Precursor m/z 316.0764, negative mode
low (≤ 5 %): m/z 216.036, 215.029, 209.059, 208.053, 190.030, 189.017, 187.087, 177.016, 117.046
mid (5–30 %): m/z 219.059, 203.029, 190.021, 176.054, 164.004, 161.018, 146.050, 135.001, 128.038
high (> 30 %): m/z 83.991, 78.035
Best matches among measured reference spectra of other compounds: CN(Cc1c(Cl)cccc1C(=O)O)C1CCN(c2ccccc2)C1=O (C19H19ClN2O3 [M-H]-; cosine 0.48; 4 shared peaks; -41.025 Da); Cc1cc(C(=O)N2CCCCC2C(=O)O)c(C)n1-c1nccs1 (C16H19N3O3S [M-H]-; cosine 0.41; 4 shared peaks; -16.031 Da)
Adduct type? [M-H]-
Neutral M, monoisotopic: 317.0834
What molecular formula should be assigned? C15H15N3O3S
Elemental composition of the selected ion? C15H14N3O3S-
Assign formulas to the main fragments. 215.029 C11H7N2OS-; 187.087 C11H11N2O-; 164.004 C7H4N2OS-; 161.018 C8H5N2S-; 146.050 C8H6N2O-; 135.001 C6H3N2S-; 83.991 C3H2NS-; 78.035 C5H4N-
List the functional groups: carboxylic acid; amide; pyridine; thiazole
Structure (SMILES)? O=C(O)c1cccc(C(=O)NC2(c3nccs3)CCCC2)n1
Which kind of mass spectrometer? Bruker timsTOF Pro 2
CE: 60 eV
Collision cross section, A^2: 181.0
